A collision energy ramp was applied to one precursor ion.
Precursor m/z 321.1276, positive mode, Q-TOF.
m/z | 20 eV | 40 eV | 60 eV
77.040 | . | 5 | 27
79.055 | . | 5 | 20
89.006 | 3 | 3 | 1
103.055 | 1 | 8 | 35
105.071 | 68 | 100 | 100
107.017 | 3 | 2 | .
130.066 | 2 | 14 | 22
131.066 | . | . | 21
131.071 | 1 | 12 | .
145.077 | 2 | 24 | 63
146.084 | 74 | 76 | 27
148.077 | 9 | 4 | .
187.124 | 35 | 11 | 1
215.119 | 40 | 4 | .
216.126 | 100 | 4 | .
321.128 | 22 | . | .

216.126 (C13H16N2O+) dominates at low energy and 105.071 (C8H9+) at high energy.
1. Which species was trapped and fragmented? [M+H]+
2. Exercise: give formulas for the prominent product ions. 216.126 C13H16N2O+, 215.119 C13H15N2O+, 187.124 C12H15N2+, 146.084 C9H10N2+, 145.077 C9H9N2+, 105.071 C8H9+, 103.055 C8H7+, 79.055 C6H7+
3. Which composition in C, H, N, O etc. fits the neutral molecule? C16H20N2O3S
4. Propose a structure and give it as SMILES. Cc1ccccc1Cc1noc(C(C)(C)S(=O)(=O)C2CC2)n1
